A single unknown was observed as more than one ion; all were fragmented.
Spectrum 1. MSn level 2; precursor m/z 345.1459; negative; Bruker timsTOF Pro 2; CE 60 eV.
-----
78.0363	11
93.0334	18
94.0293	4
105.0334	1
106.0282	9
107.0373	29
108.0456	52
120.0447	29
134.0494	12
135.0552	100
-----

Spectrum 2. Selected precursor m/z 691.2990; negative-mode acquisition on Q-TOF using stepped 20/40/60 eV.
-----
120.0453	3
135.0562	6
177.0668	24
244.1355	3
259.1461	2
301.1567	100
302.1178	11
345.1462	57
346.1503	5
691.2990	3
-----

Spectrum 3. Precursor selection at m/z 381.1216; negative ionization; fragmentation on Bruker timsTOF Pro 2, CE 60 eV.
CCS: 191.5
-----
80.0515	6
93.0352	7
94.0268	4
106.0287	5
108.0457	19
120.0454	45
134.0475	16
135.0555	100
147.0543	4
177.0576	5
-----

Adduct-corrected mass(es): 346.1532 from 345.1459 as [M-H]-; 346.1531 from 691.2990 as [2M-H]-; 346.1522 from 381.1216 as [M+Cl]-.
formula: C18H22N2O5
fragments: from the [2M-H]- precursor, 345.1462 C18H21N2O5-, 301.1567 C17H21N2O3-, 177.0668 C9H9N2O2-, 135.0562 C7H7N2O-
smiles: CN1C(=O)COc2ccc(NC(=O)C3(C(=O)O)C(C)(C)C3(C)C)cc21
